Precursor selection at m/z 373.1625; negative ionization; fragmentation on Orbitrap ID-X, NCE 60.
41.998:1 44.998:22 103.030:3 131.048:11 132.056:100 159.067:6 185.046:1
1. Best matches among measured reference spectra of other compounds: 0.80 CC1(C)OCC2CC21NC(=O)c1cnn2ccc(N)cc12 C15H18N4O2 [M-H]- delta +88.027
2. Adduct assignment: [M+HCOO]-
3. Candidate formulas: C16H20N6O2 (-1.5 ppm), C13H29FN2O2S2 (-3.5 ppm), C9H25FN8S2 (+4.7 ppm), C24H21F (+4.8 ppm); 22 CHNOPSFCl formulas within 5 ppm
4. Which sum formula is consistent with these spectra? C16H20N6O2
5. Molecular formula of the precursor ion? C17H21N6O4-
6. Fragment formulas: 159.067 C8H7N4-
7. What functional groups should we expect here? lactam, urea, pyridine, pyrazole
8. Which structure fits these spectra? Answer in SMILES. CN1CC(CCNC(=O)Nc2cnn(-c3ccncc3)c2)CC1=O
